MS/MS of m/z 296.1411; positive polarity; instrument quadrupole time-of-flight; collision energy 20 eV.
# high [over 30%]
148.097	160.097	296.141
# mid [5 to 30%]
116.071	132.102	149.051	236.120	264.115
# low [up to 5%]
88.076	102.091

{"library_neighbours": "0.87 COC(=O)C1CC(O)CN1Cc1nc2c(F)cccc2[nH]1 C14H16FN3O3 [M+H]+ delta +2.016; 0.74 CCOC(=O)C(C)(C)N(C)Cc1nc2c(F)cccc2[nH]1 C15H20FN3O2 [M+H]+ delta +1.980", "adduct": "[M+H]+", "formula": "C14H18FN3O3", "smiles": "COCCN(CC(=O)OC)Cc1nc2c(F)cccc2[nH]1"}
